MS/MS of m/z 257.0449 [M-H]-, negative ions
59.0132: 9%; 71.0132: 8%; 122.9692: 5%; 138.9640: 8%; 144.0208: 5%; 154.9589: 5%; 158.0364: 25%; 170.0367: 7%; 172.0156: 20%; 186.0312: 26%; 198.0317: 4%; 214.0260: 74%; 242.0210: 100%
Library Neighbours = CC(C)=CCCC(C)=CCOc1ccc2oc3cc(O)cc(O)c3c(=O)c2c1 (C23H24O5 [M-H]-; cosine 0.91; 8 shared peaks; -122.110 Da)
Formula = C14H10O5
Smiles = c12ccc(O)cc1c(=O)c1c(O)cc(OC)cc1o2
Name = Gentisin
Main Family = Gentianaceae
Instrument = Orbitrap ID-X
Collision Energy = NCE 60%
